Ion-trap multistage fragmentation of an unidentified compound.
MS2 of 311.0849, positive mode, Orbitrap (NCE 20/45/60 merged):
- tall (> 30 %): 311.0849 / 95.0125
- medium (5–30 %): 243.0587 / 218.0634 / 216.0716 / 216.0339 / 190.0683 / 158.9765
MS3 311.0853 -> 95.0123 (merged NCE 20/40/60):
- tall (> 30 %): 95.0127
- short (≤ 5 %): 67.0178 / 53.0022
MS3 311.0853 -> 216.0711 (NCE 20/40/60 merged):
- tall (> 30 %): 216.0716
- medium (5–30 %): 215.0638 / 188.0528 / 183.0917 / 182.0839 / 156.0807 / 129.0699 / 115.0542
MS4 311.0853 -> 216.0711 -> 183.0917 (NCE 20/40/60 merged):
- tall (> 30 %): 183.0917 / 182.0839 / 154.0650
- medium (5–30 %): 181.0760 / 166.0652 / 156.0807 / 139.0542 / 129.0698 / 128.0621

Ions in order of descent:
C17H15N2O2S+ -(C12H12N2S)-> C5H3O2+
C17H15N2O2S+ -(C5H3O2)-> C12H12N2S+ -(HS)-> C12H11N2+
Give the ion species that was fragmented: [M+H]+. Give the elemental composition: C17H14N2O2S. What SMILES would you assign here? Cn1c2c(sc1=NC(=O)c1ccco1)CCc1ccccc1-2.
